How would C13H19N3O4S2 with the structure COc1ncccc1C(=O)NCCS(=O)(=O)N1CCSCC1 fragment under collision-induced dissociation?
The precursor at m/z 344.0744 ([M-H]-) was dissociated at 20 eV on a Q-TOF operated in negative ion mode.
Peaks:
Mass|Int.
284.0786|3
284.0753|6
284.0720|15
165.9995|100
64.9699|3
CCS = 175.2
